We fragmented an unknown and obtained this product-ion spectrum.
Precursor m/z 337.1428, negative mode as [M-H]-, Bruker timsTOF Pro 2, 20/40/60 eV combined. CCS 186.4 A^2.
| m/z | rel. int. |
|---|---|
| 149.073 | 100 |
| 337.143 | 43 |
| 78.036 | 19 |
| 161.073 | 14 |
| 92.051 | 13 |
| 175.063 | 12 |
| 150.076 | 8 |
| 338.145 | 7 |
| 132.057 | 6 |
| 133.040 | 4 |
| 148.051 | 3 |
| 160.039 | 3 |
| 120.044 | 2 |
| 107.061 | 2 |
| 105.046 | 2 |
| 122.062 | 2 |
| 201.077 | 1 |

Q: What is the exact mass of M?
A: 338.1491
Q: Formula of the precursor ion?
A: C17H17N6O2-
Q: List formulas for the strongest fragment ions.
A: 175.063 C8H7N4O-; 161.073 C9H9N2O-; 149.073 C8H9N2O-; 148.051 C7H6N3O-; 133.040 C7H5N2O-; 132.057 C7H6N3-; 92.051 C6H6N-; 78.036 C5H4N-
Q: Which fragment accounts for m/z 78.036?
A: C5H4N-
Q: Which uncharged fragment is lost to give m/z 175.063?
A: C9H10N2O
Q: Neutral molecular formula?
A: C17H18N6O2
Q: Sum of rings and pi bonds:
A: 12
Q: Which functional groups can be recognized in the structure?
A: amide, aniline nitrogen, pyridine
Q: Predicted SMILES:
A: O=C(CCNc1ncccc1-c1nc(C)no1)NCc1ccncc1
